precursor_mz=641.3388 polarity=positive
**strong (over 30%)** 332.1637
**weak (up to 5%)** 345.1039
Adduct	[2M+Na]+
Formula	C17H24FNO3
Precursor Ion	C34H48F2N2NaO6+
Instrument	Bruker timsTOF Pro 2
Collision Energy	20 eV
Ccs	243.9
